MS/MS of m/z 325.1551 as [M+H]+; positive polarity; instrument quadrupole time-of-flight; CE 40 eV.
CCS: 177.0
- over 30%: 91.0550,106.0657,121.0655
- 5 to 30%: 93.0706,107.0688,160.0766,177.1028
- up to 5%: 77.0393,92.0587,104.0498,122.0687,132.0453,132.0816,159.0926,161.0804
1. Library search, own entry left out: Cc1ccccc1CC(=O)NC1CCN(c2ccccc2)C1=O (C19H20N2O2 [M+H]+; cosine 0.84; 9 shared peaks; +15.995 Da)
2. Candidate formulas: C19H20N2O3 (+1.3 ppm), C11H24N4O5S (+3.3 ppm), C11H25ClN6OS (-6.4 ppm); 42 CHNOPSFCl formulas within 10 ppm
3. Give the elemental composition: C19H20N2O3
4. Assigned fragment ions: 121.0655 C8H9O+, 106.0657 C7H8N+, 91.0550 C7H7+
5. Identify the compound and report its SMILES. COc1ccccc1CC(=O)NC1CCN(c2ccccc2)C1=O
